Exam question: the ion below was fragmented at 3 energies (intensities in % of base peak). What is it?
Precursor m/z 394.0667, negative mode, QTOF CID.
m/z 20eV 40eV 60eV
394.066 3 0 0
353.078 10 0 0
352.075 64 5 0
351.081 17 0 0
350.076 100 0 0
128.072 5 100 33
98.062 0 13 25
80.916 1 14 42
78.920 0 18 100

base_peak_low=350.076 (C17H21BrNO2-); base_peak_high=78.920 (Br-)
adduct: [M-H]-
fragments: 350.076 C17H21BrNO2-, 128.072 C6H10NO2-, 98.062 C5H8NO-, 78.920 Br-
formula: C18H22BrNO4
smiles: O=C(O)C1(C(=O)NC2CCCCc3cc(Br)ccc32)CCOCC1
